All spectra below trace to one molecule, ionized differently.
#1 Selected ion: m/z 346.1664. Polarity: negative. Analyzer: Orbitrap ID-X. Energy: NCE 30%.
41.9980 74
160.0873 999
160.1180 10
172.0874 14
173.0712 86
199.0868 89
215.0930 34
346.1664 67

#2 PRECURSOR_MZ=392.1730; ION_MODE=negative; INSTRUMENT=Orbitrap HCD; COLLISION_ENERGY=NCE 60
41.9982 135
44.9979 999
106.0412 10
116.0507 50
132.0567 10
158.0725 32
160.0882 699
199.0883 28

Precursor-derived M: 347.1737 from 346.1664 as [M-H]-; 347.1748 from 392.1730 as [M+HCOO]-.
FORMULA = C20H21N5O
FRAGMENTS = from the [M+HCOO]- precursor, 160.0882 C9H10N3-, 158.0725 C9H8N3-, 116.0507 C8H6N-, 41.9982 CNO-
SMILES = Cc1cc2ncc(CCCNC(=O)Cn3ccc4ccccc43)cn2n1
